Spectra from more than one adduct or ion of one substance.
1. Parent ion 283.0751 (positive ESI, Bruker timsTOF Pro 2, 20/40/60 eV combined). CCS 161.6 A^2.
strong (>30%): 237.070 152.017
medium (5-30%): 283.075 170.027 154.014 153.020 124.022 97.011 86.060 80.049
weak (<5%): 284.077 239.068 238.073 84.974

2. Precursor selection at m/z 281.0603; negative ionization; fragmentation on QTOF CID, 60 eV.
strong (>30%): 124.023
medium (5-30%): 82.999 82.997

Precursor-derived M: 282.0678 from 283.0751 as [M+H]+, 282.0676 from 281.0603 as [M-H]-.
formula	C12H14N2O4S
fragments	from the [M-H]- precursor, 124.023 C6H6NS-
smiles	O=C(O)C1COCCN1C(=O)c1csc(C2CC2)n1
name	4-(2-cyclopropyl-1,3-thiazole-4-carbonyl)morpholine-3-carboxylic acid
